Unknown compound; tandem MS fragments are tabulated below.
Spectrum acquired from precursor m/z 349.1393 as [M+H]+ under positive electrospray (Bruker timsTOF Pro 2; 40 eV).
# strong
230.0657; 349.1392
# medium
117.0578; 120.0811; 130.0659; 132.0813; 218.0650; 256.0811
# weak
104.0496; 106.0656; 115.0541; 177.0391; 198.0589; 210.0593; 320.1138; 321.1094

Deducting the [M+H]+ adduct from the precursor gives 349.1393 - 1.0073 = 348.1320 Da.
84 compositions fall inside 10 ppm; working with C16H15F3N6 (+2.9 ppm; RDBE 11).
Peak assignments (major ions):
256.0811 C10H9F3N5+, loss of C6H7N
230.0657 C8H7F3N5+, loss of C8H9N
218.0650 C7H7F3N5+, loss of C9H9N
210.0593 C8H6F2N5+, loss of C8H10FN
132.0813 C9H10N+, loss of C7H6F3N5
130.0659 C9H8N+, loss of C7H8F3N5
120.0811 C8H10N+, loss of C8H6F3N5
For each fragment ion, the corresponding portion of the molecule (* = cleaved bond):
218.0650 *N(*)c1cc(C)nc2nc(C(F)(F)F)nn12
132.0813 *CCC(C*)c1ccncc1
130.0659 *CCC(C*)c1ccncc1
Candidate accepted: Cc1cc(N2CCC(c3ccncc3)C2)n2nc(C(F)(F)F)nc2n1, C16H15F3N6.
Stereoisomers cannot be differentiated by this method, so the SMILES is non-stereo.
